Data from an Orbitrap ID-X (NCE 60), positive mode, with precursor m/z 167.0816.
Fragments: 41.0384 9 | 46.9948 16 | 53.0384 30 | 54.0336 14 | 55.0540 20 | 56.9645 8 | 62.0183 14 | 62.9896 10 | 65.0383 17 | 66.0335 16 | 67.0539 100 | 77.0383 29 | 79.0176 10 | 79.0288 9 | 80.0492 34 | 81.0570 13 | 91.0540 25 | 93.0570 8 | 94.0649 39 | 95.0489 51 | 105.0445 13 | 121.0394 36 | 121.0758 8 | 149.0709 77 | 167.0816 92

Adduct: [M+H]+
Fragments: 149.0709 C8H9N2O+, 121.0394 C6H5N2O+, 53.0384 C4H5+
Neutral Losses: H2O (water) to 149.0709
Formula: C8H10N2O2
Groups: carboxylic acid, pyrazole
Smiles: O=C(O)c1n[nH]c2c1CCCC2
